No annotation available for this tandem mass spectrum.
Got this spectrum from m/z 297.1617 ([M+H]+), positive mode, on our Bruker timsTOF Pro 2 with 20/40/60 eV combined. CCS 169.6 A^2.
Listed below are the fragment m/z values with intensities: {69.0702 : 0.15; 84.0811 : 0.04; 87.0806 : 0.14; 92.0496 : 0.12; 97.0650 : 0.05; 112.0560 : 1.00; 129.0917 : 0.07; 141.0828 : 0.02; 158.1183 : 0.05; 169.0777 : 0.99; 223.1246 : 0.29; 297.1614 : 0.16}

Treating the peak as [M+H]+ leaves a neutral of 297.1617 - 1.0073 = 296.1544 Da.
Exam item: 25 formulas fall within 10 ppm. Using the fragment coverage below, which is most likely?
C15H21FN2O3 +2.7 ppm, 100%
C9H22FN6O2P +6.2 ppm, 62%
C18H20N2O2 +6.6 ppm, 65%
C8H18F2N8O2 +7.9 ppm, 62%
C10H24N4O4S +8.8 ppm, 61%
Assigning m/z 112.0560 as C6H7FN+ works for C15H21FN2O3; the same peak has no subformula in C18H20N2O2.
Top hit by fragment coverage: C15H21FN2O3 [+2.7 ppm, RDBE 6]
So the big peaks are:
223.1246 C12H16FN2O+, loss of C3H6O2 (methyl acetate or propionic acid)
169.0777 C8H10FN2O+, loss of C7H12O2
112.0560 C6H7FN+, loss of C9H15NO3
87.0806 C5H11O+, loss of C10H11FN2O2
69.0702 C5H9+, loss of C10H13FN2O3
The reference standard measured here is methyl 3-({[(2-fluorophenyl)carbamoyl]methyl}amino)-3-methylpentanoate, C15H21FN2O3, CCC(C)(CC(=O)OC)NCC(=O)Nc1ccccc1F.
